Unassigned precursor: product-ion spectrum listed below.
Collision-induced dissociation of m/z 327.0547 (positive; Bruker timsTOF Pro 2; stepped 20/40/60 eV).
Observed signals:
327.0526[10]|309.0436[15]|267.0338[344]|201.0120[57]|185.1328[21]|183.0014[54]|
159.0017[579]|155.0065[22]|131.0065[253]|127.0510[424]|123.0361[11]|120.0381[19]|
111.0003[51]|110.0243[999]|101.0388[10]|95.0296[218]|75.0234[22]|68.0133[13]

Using [M+H]+, the arithmetic 327.0547 - 1.0073 gives 326.0474 Da for M.
Of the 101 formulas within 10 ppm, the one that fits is C14H12ClFN2O4 (+1.4 ppm, RDBE 9).
Sub-formulas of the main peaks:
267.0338 C12H9ClFN2O2+, loss of acetic acid (C2H4O2)
201.0120 C9H7ClFO2+, loss of C5H6N2O2
183.0014 C9H5ClFO+, loss of C5H8N2O3
131.0065 C6H5ClF+, loss of C8H8N2O4
95.0296 C6H4F+, loss of C8H9ClN2O4
Which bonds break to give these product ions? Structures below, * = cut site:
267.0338 *C(NC(=O)c1ncoc1C)c1ccc(Cl)c(F)c1
201.0120 *C(CC(=O)O)c1ccc(Cl)c(F)c1
183.0014 *C(=O)CC(*)c1ccc(Cl)c(F)c1
131.0065 *c1ccc(Cl)c(F)c1
Answer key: 3-(4-chloro-3-fluorophenyl)-3-[(5-methyl-1,3-oxazol-4-yl)formamido]propanoic acid (C14H12ClFN2O4); SMILES Cc1ocnc1C(=O)NC(CC(=O)O)c1ccc(Cl)c(F)c1
